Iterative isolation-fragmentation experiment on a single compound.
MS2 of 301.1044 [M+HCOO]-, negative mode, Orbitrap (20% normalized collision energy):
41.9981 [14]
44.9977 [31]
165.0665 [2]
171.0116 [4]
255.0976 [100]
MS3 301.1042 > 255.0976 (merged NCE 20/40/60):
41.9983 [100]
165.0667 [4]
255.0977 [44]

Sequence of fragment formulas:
C12H17N2O7- -(CH2O2)-> C11H15N2O5-
What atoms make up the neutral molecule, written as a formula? C11H16N2O5. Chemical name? edoxudine. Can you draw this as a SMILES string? CCc1cn(C2CC(O)C(CO)O2)c(=O)[nH]c1=O.
